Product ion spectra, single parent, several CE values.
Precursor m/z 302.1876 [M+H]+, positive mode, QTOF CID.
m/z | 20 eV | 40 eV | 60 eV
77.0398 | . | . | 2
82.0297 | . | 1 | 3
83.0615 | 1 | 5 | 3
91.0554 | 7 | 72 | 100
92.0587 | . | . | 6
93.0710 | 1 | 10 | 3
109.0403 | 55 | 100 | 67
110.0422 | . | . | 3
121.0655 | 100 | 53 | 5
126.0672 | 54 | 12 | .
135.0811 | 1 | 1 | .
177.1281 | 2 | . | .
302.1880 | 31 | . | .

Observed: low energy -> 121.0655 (C8H9O+) base peak; high energy -> 91.0554 (C7H7+) base peak.
{"fragments": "126.0672 C5H8N3O+; 121.0655 C8H9O+; 109.0403 C5H5N2O+; 91.0554 C7H7+", "formula": "C17H23N3O2", "smiles": "COc1ccccc1CC(NC(=O)c1cnn(C)c1)C(C)C"}
